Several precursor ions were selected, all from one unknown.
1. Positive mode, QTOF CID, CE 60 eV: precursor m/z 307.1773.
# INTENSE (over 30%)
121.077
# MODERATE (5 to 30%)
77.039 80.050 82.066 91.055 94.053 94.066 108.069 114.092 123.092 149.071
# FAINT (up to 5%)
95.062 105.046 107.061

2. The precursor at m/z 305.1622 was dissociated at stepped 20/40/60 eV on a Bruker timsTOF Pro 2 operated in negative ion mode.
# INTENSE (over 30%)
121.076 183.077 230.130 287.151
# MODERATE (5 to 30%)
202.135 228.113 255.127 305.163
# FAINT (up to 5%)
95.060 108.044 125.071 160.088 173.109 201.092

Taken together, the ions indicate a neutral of 306.1700 from 307.1773 as [M+H]+; 306.1695 from 305.1622 as [M-H]-.
Top-ranked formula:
C15H22N4O3
Annotate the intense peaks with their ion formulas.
from the [M-H]- precursor, 287.151 C15H19N4O2-, 230.130 C13H16N3O-, 202.135 C12H16N3-, 183.077 C8H11N2O3-, 121.076 C7H9N2-
Can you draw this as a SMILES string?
CCc1nnc(C)cc1C(=O)N1CCCC1(COC)C(N)=O
Annotated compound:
1-(3-ethyl-6-methylpyridazine-4-carbonyl)-2-(methoxymethyl)pyrrolidine-2-carboxamide
